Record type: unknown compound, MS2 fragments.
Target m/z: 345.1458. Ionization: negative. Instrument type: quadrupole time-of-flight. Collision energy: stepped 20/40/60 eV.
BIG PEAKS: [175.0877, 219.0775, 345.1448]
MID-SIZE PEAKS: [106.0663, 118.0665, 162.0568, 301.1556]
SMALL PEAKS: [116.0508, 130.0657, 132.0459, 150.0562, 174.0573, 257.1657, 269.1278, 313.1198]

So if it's [M-H]-, the molecule itself is 345.1458 + 1.0073 = 346.1531 Da.
The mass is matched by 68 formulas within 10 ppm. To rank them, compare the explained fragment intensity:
C18H22N2O5 +0.6 ppm, 100%
C11H22N8O3S -1.4 ppm, 100%
C12H23N6O4P +3.6 ppm, 100%
Candidate C18H22N2O5 preferred (+0.6 ppm, RDBE 9); candidates such as C11H22N8O3S achieve the same coverage only with more heteroatom kinds.
Given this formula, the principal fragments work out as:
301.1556 C17H21N2O3-, loss of carbon dioxide (CO2)
219.0775 C11H11N2O3-, loss of C7H10O2
175.0877 C10H11N2O-, loss of C8H10O4
162.0568 C9H8NO2-, loss of C9H13NO3
118.0665 C8H8N-, loss of C10H13NO5
Fragment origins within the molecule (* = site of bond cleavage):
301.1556 *c1ccc2c(c1)CCC(NC(=O)CC1(OC)CCC1)C(=O)N2
219.0775 *NC1CCc2cc(C(=O)O)ccc2NC1=O
175.0877 *NC1CCc2cc(*)ccc2NC1=O
162.0568 *CCc1cc(C(=O)O)ccc1N*
Compound: 3-[2-(1-methoxycyclobutyl)acetamido]-2-oxo-2,3,4,5-tetrahydro-1H-1-benzazepine-7-carboxylic acid. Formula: C18H22N2O5. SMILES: C(=O)(CC1(OC)CCC1)NC1CCc2cc(C(=O)O)ccc2NC1=O.
